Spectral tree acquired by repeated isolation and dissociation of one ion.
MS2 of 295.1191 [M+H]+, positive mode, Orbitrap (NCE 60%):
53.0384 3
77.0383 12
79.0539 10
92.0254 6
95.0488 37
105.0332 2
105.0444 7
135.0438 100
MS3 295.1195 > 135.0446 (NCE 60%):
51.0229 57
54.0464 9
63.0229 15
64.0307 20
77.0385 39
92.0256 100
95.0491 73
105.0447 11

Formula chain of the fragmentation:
C16H15N4O2+ -(C8H8N4)-> C8H7O2+
{"formula": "C16H14N4O2", "smiles": "COc1ccccc1C(=O)Nc1cn[nH]c1-c1ccccn1"}
